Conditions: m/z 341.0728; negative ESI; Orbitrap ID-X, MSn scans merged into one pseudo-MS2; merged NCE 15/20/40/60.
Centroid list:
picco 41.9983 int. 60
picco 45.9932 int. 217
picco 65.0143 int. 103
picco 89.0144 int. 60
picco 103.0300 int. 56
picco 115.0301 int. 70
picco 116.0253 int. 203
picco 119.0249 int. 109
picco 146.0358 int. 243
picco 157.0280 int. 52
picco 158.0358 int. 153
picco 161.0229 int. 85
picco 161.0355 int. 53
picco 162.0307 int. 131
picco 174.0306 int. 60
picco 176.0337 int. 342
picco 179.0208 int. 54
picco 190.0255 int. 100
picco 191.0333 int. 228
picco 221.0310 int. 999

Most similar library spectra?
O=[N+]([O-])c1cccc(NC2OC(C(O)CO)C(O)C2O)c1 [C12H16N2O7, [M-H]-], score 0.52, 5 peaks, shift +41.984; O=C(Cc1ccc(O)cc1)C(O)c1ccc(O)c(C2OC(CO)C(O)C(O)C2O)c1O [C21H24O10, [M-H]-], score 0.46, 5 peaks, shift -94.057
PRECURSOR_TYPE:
[M-H]-
Monoisotopic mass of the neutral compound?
342.0812
Formula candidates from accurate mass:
C12H14N4O8 (-3.2 ppm), C11H20FN2O5PS (-4.0 ppm), C9H14F3N6O3P (-4.8 ppm); 53 CHNOPSFCl formulas within 5 ppm
From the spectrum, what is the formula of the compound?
C12H14N4O8
What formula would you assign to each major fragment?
221.0310 C8H5N4O4-; 176.0337 C7H4N4O2-; 146.0358 C7H4N3O-
What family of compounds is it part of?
Benzoxadiazoles
Compound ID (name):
2-NBDG
Compound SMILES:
O=CC(Nc1ccc([N+](=O)[O-])c2nonc12)C(O)C(O)C(O)CO
